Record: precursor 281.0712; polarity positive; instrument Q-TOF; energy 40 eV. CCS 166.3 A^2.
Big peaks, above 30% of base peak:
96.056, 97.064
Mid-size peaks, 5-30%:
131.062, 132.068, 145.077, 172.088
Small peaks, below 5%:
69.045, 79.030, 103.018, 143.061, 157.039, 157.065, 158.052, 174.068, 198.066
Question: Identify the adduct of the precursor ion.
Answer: [M+H]+
Question: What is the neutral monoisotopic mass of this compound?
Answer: 280.0630
Question: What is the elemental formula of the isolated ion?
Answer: C11H13N4O3S+
Question: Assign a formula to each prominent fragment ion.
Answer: 96.056 C4H6N3+, 69.045 C3H5N2+
Question: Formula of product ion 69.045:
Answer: C3H5N2+
Question: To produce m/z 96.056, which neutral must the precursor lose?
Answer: C7H7NO3S
Question: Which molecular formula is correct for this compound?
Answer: C11H12N4O3S
Question: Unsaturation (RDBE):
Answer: 8
Question: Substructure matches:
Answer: amide; aniline nitrogen; sulfonamide; benzene ring; pyrazole
Question: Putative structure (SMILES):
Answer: Cn1ccc(NS(=O)(=O)c2ccc(C(N)=O)cc2)n1
